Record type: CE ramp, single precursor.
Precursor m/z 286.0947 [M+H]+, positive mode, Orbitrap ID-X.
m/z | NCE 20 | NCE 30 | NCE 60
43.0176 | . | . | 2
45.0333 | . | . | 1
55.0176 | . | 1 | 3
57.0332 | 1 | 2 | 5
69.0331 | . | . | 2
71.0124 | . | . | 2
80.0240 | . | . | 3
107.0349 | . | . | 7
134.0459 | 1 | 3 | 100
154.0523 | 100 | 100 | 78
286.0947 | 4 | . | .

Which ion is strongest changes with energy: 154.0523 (C5H5FN5+) at the low end, 134.0459 (C5H4N5+) at the high end.
- Assign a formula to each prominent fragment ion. 154.0523 C5H5FN5+; 134.0459 C5H4N5+
- Identify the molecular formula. C10H12FN5O4
- What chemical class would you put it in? Nucleosides, nucleotides, and analogues > Purine nucleosides
- Structure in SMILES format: Nc1nc(F)nc2c1ncn2C1OC(CO)C(O)C1O
- So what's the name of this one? Fludarabine
